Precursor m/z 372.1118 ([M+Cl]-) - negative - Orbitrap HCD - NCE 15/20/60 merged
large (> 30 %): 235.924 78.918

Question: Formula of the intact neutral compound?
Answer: C19H19N3O3
